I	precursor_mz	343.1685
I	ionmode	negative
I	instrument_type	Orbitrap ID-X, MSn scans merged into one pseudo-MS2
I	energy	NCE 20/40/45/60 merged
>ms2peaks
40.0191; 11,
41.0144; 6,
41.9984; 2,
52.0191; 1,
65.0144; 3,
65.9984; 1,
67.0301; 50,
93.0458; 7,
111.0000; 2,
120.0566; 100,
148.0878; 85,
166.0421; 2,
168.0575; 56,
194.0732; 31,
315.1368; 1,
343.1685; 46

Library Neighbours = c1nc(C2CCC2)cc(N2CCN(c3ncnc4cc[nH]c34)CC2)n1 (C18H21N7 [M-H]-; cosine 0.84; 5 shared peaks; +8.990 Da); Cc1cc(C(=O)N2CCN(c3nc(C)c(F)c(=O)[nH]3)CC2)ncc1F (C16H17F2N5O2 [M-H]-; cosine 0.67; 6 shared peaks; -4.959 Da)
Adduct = [M-H]-
Formula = C17H21FN6O
Smiles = Cc1nc(N2CCN(c3cc(C4CCC4)ncn3)CC2)[nH]c(=O)c1F
